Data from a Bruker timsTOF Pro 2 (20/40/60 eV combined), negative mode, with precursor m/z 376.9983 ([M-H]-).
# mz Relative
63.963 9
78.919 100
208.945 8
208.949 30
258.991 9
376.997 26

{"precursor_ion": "C13H15BrFN2O3S-", "formula": "C13H16BrFN2O3S", "smiles": "O=C(CN1CCS(=O)(=O)CC1)NCc1cc(Br)ccc1F"}
